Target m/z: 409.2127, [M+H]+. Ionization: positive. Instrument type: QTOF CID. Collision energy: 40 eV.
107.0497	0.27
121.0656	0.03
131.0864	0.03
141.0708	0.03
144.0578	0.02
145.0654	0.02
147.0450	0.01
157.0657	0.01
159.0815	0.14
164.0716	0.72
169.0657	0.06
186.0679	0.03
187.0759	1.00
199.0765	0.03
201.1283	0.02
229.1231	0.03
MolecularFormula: C24H28N2O4
Precursor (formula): C24H29N2O4+
Formula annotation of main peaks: 187.0759 C12H11O2+, 164.0716 C9H10NO2+, 107.0497 C7H7O+
Candidate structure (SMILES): CC(C)c1ccc2c(c1)C1(CCO2)CC1C(=O)NCc1cccc(OCC(N)=O)c1
